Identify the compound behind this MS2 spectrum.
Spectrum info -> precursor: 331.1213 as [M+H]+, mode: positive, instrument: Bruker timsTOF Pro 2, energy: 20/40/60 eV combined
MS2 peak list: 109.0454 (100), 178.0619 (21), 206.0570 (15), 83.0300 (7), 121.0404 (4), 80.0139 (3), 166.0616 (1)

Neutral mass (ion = [M+H]+): 331.1213 - 1.0073 = 330.1140 Da.
Mass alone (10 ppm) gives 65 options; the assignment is C16H15FN4O3, error +3.7 ppm, RDBE 11.
MS2 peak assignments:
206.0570 C9H8N3O3+, loss of C7H8FN
109.0454 C7H6F+, loss of C9H10N4O3; fluorobenzyl
Substructure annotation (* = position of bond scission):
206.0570 *C(=O)Cn1c(=O)c(C#N)c(C)n(C)c1=O
109.0454 *Cc1ccc(F)cc1
ID: Cc1c(C#N)c(=O)n(CC(=O)NCc2ccc(F)cc2)c(=O)n1C  FORMULA: C16H15FN4O3
